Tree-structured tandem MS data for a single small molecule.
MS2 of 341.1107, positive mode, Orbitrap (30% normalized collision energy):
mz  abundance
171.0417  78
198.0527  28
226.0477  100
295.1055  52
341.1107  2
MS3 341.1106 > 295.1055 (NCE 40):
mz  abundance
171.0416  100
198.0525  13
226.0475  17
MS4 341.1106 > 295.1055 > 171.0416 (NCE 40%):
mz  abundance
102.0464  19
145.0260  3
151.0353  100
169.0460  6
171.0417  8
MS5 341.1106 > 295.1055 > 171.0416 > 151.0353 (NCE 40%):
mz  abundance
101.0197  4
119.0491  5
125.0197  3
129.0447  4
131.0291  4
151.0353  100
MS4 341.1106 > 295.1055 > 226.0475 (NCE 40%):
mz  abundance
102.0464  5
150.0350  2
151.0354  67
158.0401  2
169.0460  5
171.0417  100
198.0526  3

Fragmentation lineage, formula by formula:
C16H16F3N2O3+ -(CH2O2)-> C15H14F3N2O+ -(C4H7N)-> C11H7F3NO+
ADDUCT	[M+H]+
FORMULA	C16H15F3N2O3
SMILES	O=C(O)C1CCCN1Cc1coc(-c2ccccc2C(F)(F)F)n1
